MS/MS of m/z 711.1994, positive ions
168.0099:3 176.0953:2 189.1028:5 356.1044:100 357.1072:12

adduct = [2M+H]+
neutral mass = 355.0966
formula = C16H16F3N3OS
fragments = 356.1044 C16H17F3N3OS+, 189.1028 C11H13N2O+
rdbe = 9
smiles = C1CCC(=O)Nc2ccc(NCc3cnc(CC(F)(F)F)s3)cc21
instrument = Bruker timsTOF Pro 2
collision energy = 40 eV
ccs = 280.4
